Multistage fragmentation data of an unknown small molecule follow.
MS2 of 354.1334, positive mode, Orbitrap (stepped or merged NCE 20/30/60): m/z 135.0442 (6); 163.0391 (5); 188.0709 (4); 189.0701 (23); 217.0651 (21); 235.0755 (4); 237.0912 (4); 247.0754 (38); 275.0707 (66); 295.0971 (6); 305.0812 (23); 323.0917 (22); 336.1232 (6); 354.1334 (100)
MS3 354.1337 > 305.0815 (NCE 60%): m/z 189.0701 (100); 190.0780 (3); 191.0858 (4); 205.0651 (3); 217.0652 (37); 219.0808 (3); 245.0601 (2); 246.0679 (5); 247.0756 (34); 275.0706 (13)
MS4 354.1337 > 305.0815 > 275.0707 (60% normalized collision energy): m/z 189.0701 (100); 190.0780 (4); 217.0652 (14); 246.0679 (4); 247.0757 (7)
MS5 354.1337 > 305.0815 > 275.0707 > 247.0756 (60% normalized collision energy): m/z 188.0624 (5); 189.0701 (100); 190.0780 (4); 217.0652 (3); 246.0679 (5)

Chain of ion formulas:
C20H20NO5+ -(CH7NO)-> C19H13O4+ -(CH2O)-> C18H11O3+ -(CO)-> C17H11O2+
Which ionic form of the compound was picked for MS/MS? [M+H]+
Formula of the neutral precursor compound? C20H19NO5
What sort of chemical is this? Hexahydrobenzophenanthridine alkaloids
Natural-product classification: Alkaloids / Tyrosine alkaloids
In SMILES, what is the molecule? CN1Cc2c(ccc3c2OCO3)C2C(O)Cc3cc4c(cc3C21)OCO4
Molecule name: Chelidonine
